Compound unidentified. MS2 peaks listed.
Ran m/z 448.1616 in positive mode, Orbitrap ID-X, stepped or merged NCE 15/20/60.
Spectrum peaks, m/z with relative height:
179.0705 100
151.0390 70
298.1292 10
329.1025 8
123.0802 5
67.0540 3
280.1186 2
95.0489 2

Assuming [M+H]+, subtracting the adduct gives 448.1616 - 1.0073 = 447.1543 Da for the neutral.
Elemental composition C22H25NO9 (+3.1 ppm, RDBE 11), picked from 104 formulas within 5 ppm.
Consistent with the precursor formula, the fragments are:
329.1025 C18H17O6+, loss of C4H9NO3
179.0705 C10H11O3+, loss of C12H15NO6
151.0390 C8H7O3+, loss of C14H19NO6
123.0802 C8H11O+, loss of C14H15NO8
Each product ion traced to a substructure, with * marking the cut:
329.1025 *C(=O)c1c(C)cc(OC(=O)c2c(C)c(C)c(O)c(C)c2O)cc1O
179.0705 *C(=O)c1c(C)c(C)c(O)c(C)c1O
What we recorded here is 2-[[4-(2,4-dihydroxy-3,5,6-trimethylbenzoyl)oxy-2-hydroxy-6-methylbenzoyl]amino]-3-hydroxybutanoic acid, with formula C22H25NO9 and SMILES c1(O)c(C)c(C)c(C(=O)Oc2cc(C)c(C(=O)NC(C(=O)O)C(C)O)c(O)c2)c(O)c1C.
Compound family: Depsides and depsidones
